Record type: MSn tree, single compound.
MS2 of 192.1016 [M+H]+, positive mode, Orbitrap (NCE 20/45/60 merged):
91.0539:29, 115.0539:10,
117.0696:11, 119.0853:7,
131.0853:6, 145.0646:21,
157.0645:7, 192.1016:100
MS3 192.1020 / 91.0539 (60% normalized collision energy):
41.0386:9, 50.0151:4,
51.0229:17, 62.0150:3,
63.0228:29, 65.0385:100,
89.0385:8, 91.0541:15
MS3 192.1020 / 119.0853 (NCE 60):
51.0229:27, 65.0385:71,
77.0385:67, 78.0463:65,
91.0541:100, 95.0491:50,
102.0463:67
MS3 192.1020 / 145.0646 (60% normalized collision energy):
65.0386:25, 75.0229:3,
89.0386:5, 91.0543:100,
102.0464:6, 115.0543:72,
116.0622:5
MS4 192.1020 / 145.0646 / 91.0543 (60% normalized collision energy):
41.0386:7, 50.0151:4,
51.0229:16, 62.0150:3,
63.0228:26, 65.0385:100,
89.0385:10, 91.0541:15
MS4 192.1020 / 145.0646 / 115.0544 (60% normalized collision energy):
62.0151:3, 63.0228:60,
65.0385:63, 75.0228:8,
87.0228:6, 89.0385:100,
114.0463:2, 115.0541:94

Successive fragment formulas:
C11H14NO2+, minus C4H7NO2 gives C7H7+
C11H14NO2+, minus C2H3NO2 gives C9H11+
C11H14NO2+, minus CH5NO gives C10H9O+, minus C3H2O gives C7H7+
C11H14NO2+, minus CH5NO gives C10H9O+, minus CH2O gives C9H7+
Predicted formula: C11H13NO2. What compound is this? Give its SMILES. O=C(O)c1ccc2c(c1)CCNCC2.
